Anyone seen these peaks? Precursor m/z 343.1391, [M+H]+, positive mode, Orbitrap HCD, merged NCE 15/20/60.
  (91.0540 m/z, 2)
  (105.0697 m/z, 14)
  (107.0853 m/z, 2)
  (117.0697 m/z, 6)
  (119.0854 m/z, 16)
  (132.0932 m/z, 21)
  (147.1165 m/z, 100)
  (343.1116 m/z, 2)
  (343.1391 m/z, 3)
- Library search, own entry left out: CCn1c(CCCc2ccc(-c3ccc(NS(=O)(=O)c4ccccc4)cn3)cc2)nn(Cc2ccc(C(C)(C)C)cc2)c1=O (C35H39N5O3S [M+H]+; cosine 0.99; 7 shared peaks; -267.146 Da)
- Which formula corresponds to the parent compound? C18H19FN4S
- Identify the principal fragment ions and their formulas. 147.1165 C11H15+, 119.0854 C9H11+, 117.0697 C9H9+
- Functional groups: thioether; benzene ring; aryl fluoride
- Proposed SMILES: CC(C)(C)c1ccc(CSc2nnnn2-c2ccccc2F)cc1
